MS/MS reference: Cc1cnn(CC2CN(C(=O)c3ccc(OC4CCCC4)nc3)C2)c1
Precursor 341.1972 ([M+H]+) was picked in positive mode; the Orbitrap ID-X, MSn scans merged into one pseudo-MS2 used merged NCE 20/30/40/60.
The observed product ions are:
41.039 / 0.03
66.034 / 0.04
70.065 / 0.03
83.060 / 0.03
94.029 / 0.04
95.060 / 0.13
122.024 / 0.58
123.092 / 0.04
135.092 / 0.14
151.050 / 0.03
152.118 / 0.04
153.102 / 0.47
178.098 / 0.06
191.082 / 0.21
273.135 / 1.00
341.197 / 0.25
